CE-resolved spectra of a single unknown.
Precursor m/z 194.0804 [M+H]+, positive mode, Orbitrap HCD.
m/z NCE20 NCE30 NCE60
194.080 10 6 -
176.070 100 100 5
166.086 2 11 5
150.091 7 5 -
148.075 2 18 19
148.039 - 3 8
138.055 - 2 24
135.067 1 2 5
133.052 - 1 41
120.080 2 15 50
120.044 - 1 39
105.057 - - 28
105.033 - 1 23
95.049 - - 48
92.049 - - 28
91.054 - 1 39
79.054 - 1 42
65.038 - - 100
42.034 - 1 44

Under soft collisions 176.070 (C10H10NO2+) leads; under hard collisions 65.038 (C5H5+) leads.
Q: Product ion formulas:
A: 176.070 C10H10NO2+; 166.086 C9H12NO2+; 148.075 C9H10NO+; 138.055 C7H8NO2+; 133.052 C8H7NO+; 120.080 C8H10N+; 120.044 C7H6NO+; 105.057 C7H7N+
Q: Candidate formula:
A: C10H11NO3
Q: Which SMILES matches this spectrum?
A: CN1CCOc2c(C(=O)O)cccc21
